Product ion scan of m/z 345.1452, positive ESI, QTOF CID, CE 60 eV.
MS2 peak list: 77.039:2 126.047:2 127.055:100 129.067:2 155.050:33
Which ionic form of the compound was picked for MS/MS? [M+H]+. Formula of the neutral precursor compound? C18H20N2O5. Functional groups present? carboxylic acid, amide, methoxy, benzene ring. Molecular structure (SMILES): COCC(NC(=O)CCNC(=O)c1ccc2ccccc2c1)C(=O)O.
